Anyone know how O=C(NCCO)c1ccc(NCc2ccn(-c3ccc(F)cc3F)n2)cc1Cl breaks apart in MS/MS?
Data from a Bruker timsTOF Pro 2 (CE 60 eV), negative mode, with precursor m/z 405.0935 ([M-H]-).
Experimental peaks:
159.037 <1.00> C9H4FN2-
139.030 <0.24> C9H3N2-
128.032 <0.12>
108.025 <0.03>
152.032 <0.02>
